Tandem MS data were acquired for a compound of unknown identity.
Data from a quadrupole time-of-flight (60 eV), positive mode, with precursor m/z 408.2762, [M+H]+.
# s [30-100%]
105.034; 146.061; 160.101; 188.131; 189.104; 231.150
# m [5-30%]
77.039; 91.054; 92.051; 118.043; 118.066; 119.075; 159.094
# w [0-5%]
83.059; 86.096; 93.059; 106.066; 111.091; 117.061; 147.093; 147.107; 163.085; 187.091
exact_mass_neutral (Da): 407.2685
Formula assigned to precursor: C24H34N5O+
Main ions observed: 231.150 C14H19N2O+, 189.104 C11H13N2O+, 188.131 C12H16N2+, 146.061 C9H8NO+, 105.034 C7H5O+
What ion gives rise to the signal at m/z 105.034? C7H5O+
Which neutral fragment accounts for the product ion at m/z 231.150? C10H15N3
Substructure-indicative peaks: 105.034 = benzoyl, 77.039 = phenyl
Formula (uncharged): C24H33N5O
Calc. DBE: 11
Q: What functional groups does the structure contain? amide; tertiary amine; aniline nitrogen; benzene ring; pyridine; piperazine
Structure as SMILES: n1ccc(CN2CCN(C(=O)c3ccc(N4CCN(C(C)C)CC4)cc3)CC2)cc1
Common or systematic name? 1-(propan-2-yl)-4-(4-{4-[(pyridin-4-yl)methyl]piperazine-1-carbonyl}phenyl)piperazine
